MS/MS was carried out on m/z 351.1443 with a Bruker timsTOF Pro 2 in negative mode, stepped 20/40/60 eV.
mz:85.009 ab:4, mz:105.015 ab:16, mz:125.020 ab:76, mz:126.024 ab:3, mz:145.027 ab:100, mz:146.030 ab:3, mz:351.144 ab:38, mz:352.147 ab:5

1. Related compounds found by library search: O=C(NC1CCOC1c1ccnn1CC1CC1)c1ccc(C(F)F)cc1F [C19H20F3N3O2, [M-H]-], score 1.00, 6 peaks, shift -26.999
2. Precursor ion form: [M-H]-
3. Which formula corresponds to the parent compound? C17H19F3N4O
4. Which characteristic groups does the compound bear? amide, benzene ring, piperidine, pyrazole, aryl fluoride
5. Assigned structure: Cn1nccc1N1CCCC(NC(=O)c2cccc(C(F)F)c2F)C1
6. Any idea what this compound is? 3-(difluoromethyl)-2-fluoro-N-[1-(1-methyl-1H-pyrazol-5-yl)piperidin-3-yl]benzamide
